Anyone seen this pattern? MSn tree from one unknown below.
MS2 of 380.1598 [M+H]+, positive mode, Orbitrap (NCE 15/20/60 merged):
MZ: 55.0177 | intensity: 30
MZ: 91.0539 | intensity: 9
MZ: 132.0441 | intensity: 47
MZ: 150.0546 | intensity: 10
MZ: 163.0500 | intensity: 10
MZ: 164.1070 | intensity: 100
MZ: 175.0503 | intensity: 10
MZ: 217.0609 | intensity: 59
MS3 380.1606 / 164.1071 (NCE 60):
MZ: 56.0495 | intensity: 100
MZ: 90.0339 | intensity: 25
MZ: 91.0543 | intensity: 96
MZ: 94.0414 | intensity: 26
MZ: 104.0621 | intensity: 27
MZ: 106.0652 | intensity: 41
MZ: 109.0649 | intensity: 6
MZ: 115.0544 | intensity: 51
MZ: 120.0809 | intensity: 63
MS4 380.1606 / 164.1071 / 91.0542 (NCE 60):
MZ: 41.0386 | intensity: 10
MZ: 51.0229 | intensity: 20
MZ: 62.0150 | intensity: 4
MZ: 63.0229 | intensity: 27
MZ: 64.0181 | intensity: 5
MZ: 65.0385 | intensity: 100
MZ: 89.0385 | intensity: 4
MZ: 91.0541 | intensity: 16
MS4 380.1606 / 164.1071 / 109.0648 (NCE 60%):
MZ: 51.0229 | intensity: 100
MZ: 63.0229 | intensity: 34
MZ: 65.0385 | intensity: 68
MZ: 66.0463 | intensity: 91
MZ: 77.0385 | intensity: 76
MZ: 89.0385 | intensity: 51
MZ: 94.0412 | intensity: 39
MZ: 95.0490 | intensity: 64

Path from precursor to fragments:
C21H22N3O4+, minus C11H8N2O3 gives C10H14NO+, minus C3H7NO gives C7H7+
C21H22N3O4+, minus C11H8N2O3 gives C10H14NO+, minus C3H5N gives C7H9O+
Q: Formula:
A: C21H21N3O4
Q: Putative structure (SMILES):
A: c1(C2(NC(=O)CCn3c(=O)[nH]c(=O)c4ccccc43)CC2)cccc(OC)c1
